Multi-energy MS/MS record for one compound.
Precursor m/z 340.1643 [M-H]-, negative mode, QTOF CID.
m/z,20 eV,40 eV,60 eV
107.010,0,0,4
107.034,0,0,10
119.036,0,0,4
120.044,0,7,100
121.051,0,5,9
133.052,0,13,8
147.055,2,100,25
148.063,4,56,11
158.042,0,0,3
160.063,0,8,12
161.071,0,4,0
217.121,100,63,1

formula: C15H19N9O
smiles: n1c(C)nn2c(N3CCN(C(=O)Nc4cnn(C)c4)CC3)cncc12
